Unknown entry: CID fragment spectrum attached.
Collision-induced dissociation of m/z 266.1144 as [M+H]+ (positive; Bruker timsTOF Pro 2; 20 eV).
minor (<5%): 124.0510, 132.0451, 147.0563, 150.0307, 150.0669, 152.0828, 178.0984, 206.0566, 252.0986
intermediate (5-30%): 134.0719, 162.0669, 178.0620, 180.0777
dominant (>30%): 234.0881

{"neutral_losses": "CH4O (methanol) to 234.0881", "formula": "C12H15N3O4", "smiles": "C#CCOCCC(=O)Nc1cc(C(=O)OC)nn1C", "name": "methyl 1-methyl-5-[3-(prop-2-yn-1-yloxy)propanamido]-1H-pyrazole-3-carboxylate"}
